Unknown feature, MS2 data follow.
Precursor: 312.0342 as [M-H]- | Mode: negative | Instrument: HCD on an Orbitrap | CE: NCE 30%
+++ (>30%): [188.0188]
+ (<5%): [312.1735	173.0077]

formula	C13H12FNO5S
smiles	O=C(O)c1ccc(CNS(=O)(=O)c2ccc(F)cc2C)o1
